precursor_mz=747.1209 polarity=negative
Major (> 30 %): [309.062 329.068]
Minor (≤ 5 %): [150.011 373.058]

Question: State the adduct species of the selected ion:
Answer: [2M-H]-
Question: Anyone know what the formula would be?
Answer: C16H14ClF3N2O3
Question: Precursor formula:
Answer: C32H27Cl2F6N4O6-
Question: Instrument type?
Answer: Bruker timsTOF Pro 2
Question: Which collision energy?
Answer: 40 eV
Question: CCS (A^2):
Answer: 249.3
